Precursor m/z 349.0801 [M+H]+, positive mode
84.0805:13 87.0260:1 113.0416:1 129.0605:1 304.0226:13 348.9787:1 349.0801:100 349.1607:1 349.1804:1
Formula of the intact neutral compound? C14H21ClN2O2S2
Detected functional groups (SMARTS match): tertiary amine; sulfonamide; thioether; benzene ring; aryl chloride
What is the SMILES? CN(C)CC1CSCCCN1S(=O)(=O)c1cccc(Cl)c1
MS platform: Orbitrap ID-X
Energy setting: NCE 20
